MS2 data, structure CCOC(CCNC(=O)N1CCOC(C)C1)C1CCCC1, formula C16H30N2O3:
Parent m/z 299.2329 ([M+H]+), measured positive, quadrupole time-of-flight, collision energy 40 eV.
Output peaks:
67.054/8.4 C5H7+
70.029/42.4 C3H4NO+
72.044/5.2 C3H6NO+
81.070/2.6 C6H9+
84.044/2.1 C4H6NO+
84.081/18.2 C5H10N+
100.076/2.2 C5H10NO+
102.092/86.5 C5H12NO+
109.102/8.8 C8H13+
128.071/100.0 C6H10NO2+
152.107/2.1 C9H14NO+
Ion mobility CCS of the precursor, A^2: 175.3
